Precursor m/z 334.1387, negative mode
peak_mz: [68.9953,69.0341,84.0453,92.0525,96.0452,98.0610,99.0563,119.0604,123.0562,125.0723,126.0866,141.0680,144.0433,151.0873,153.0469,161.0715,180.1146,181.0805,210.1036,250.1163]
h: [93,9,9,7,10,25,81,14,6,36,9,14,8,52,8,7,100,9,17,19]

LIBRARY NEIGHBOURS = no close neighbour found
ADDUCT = [M-H]-
NEUTRAL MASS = 335.1457
CANDIDATE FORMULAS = C14H20F3N3O3 (+0.9 ppm), C20H21N3S (+1.1 ppm), C12H17N9O3 (+1.6 ppm), C17H22FN3OS (-2.3 ppm), C8H23ClFN7O4 (-7.3 ppm); 44 CHNOPSFCl formulas within 10 ppm
FORMULA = C14H20F3N3O3
PRECURSOR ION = C14H19F3N3O3-
FRAGMENTS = 180.1146 C9H14N3O-, 99.0563 C4H7N2O-, 68.9953 CF3-
SMILES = CC(=O)N1CC(C(=O)NC2CCC(C(F)(F)F)N(C(C)=O)C2)C1
NAME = 1-acetyl-N-[1-acetyl-6-(trifluoromethyl)piperidin-3-yl]azetidine-3-carboxamide
INSTRUMENT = Bruker timsTOF Pro 2
COLLISION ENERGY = 60 eV
CCS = 187.8
